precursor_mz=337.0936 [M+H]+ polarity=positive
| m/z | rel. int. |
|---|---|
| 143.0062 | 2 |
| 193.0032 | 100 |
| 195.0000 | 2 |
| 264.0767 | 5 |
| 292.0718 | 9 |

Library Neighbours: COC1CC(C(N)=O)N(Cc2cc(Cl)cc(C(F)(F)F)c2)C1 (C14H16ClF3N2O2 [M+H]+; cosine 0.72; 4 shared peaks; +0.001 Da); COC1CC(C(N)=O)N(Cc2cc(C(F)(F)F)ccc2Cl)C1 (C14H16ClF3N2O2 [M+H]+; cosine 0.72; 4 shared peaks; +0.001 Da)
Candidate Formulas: C9H14ClFN8O3 (+0.5 ppm), C12H21ClF3O3P (-1.7 ppm), C14H16ClF3N2O2 (+3.2 ppm), C9H19ClF2N4O3S (+8.6 ppm), C12H10F2N8O2 (-9.4 ppm); 93 CHNOPSFCl formulas within 10 ppm
Formula: C14H16ClF3N2O2
Smiles: CC1CN(Cc2cc(Cl)cc(C(F)(F)F)c2)CC(C(N)=O)O1
Instrument: Bruker timsTOF Pro 2
Collision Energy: 40 eV
Ccs: 175.9
